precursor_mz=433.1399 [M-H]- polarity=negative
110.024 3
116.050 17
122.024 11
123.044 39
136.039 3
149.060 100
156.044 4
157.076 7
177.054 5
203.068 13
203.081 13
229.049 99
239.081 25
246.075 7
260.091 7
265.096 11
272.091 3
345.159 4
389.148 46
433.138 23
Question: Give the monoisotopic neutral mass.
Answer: 434.1478
Question: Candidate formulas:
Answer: C18H28F5O2PS (+0.9 ppm), C24H22N2O6 (-1.4 ppm), C15H24FN6O6P (-1.7 ppm), C20H23F5N2OS (+4.7 ppm); 108 CHNOPSFCl formulas within 5 ppm
Question: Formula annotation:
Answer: C24H22N2O6
Question: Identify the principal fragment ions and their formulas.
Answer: 389.148 C23H21N2O4-; 229.049 C13H9O4-; 203.081 C11H11N2O2-; 149.060 C9H9O2-; 116.050 C8H6N-
Question: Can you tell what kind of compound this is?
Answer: Organic acids and derivatives / Carboxylic acids and derivatives
Question: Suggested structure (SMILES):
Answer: [nH]1cc(CC(NC(=O)Cc2c(C)c3c(O)cc(C)cc3oc2=O)C(=O)O)c2ccccc12
Question: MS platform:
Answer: Orbitrap ID-X
Question: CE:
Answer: 30% (normalized)
